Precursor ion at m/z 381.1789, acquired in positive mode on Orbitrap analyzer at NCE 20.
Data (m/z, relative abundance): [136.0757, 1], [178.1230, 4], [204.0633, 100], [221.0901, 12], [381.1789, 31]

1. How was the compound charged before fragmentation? [M+H]+
2. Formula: C20H23F3N2O2
3. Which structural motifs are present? amide, benzene ring, pyridine, trifluoromethyl
4. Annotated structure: C(=O)(Cc1ccc(C(C)C)cc1)NC(C)c1ccc(OCC(F)(F)F)cn1
